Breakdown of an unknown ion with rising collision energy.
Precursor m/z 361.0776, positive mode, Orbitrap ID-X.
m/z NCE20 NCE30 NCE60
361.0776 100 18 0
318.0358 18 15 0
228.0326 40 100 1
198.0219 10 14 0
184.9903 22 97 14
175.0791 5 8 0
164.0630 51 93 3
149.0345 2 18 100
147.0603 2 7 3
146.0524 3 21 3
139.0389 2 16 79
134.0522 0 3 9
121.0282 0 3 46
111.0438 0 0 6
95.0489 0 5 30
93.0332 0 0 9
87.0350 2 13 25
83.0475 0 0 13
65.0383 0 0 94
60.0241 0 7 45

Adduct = [M+H]+
Fragments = 228.0326 C9H10NO4S+; 198.0219 C8H8NO3S+; 184.9903 C7H5O4S+; 146.0524 C5H6F2N3+; 121.0282 C7H5O2+; 95.0489 C6H7O+; 83.0475 C3H5N3+
Formula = C13H14F2N4O4S
Smiles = CN(Cc1ncnn1CC(F)F)S(=O)(=O)c1ccc(C(=O)O)cc1
